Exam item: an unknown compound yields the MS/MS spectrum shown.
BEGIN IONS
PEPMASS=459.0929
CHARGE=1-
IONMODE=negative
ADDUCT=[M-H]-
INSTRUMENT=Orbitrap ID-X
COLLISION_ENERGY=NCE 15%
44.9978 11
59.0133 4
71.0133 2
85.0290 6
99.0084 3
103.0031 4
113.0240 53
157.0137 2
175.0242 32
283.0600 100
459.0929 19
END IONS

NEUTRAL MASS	460.1006
PRECURSOR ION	C22H19O11-
FRAGMENTS	283.0600 C16H11O5-; 175.0242 C6H7O6-; 113.0240 C5H5O3-; 85.0290 C4H5O2-; 44.9978 CHO2-
NEUTRAL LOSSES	C6H8O6 (an anhydro-hexuronic acid) to 283.0600
DIAGNOSTIC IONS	175.0242 = glucuronate minus water; 113.0240 = hexuronic-acid or hexose ring fragment; 59.0133 = acetate or sugar cross-ring ion
FORMULA	C22H20O11
RDBE	13
CLASS	Phenylpropanoids and polyketides > Flavonoids > Flavonoid glycosides
NP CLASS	Shikimates and Phenylpropanoids; Flavonoids; Flavones
GROUPS	carboxylic acid, phenol, alcohol, methoxy, glycoside, benzene ring
SMILES	COc1c(OC2OC(C(=O)O)C(O)C(O)C2O)cc2oc(-c3ccccc3)cc(=O)c2c1O
NAME	oroxylin A glucuronide
